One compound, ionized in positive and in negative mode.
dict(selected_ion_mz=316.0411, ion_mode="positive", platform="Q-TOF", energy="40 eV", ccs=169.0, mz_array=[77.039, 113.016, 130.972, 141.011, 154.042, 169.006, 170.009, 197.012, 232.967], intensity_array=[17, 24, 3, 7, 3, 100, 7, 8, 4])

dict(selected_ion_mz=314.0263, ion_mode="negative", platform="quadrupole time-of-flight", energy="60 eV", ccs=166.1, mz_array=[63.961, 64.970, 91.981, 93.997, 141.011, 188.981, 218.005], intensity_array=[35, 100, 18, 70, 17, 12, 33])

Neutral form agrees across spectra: 315.0338 from 316.0411 as [M+H]+, 315.0336 from 314.0263 as [M-H]-.
What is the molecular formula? C13H14ClNO4S
Annotated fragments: from the [M+H]+ precursor, 232.967 C8H6ClO4S+; 169.006 C8H6ClO2+; 141.011 C7H6ClO+; 113.016 C6H6Cl+; 77.039 C6H5+
Proposed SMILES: CC#CCN(C)S(=O)(=O)c1cc(Cl)c(C)c(C(=O)O)c1
